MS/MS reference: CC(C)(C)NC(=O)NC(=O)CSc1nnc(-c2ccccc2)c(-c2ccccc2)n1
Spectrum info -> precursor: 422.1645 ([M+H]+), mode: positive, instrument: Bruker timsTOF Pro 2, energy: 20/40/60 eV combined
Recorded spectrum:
Medium [5–30 %]: 165.071, 219.092, 249.049 [C15H9N2S+], 250.055, 278.075 [C16H12N3S+], 308.068, 323.097 [C17H15N4OS+], 351.074 | Tall [> 30 %]: 192.082, 220.100, 306.070 [C17H12N3OS+], 349.076 [C18H13N4O2S+]
CCS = 211.5
